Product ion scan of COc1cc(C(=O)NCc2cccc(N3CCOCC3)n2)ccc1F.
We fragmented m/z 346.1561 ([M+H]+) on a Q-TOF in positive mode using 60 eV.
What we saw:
M/Z: 74.016 75.024 77.039 92.050 93.058 95.030 97.045 106.066 110.017 120.069 123.036 125.040 132.069 133.077 153.035 177.103
Int.: 7 15 51 4 3 94 18 9 38 12 5 100 7 9 70 3
CCS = 183.1
